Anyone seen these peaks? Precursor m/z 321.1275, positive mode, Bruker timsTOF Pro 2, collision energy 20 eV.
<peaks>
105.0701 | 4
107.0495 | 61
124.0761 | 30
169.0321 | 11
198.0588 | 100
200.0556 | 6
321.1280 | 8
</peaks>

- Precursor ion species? [M+H]+
- Which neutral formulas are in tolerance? C16H20N2O3S (+2.4 ppm), C16H20F4S (-6.1 ppm), C10H23Cl2FN4O2 (+6.3 ppm); 56 CHNOPSFCl formulas within 10 ppm
- Determine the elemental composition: C16H20N2O3S
- Formula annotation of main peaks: 198.0588 C9H12NO2S+; 169.0321 C8H9O2S+; 124.0761 C7H10NO+; 107.0495 C7H7O+; 105.0701 C8H9+
- What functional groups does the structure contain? phenol, secondary amine, sulfonamide, benzene ring
- Assigned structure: CNS(=O)(=O)c1cccc(C(C)NCc2cccc(O)c2)c1
